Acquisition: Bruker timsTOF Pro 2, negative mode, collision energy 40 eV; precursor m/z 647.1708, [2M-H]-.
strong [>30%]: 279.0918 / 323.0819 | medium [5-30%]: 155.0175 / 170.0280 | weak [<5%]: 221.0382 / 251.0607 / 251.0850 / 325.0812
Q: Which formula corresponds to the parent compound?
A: C13H16N4O4S
Q: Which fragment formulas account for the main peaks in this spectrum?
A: 323.0819 C13H15N4O4S-; 251.0607 C10H11N4O2S-; 170.0280 C7H8NO2S-; 155.0175 C7H7O2S-
Q: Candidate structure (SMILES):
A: CCn1cc(CNS(=O)(=O)c2cc(C)cc(C(=O)O)c2)nn1
